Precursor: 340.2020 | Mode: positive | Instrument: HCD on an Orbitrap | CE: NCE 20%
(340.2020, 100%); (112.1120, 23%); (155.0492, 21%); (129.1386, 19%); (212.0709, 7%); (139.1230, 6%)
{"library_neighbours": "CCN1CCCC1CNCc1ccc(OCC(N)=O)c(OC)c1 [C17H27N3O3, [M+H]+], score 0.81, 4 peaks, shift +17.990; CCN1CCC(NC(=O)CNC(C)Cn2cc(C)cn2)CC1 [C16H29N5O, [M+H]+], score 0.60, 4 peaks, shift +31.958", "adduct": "[M+H]+", "formula": "C20H25N3O2", "fragments": "212.0709 C13H10NO2+, 155.0492 C11H7O+, 139.1230 C8H15N2+, 129.1386 C7H17N2+, 112.1120 C7H14N+", "smiles": "CN1CCC(CNC(=O)CNC(=O)c2ccc3ccccc3c2)CC1"}
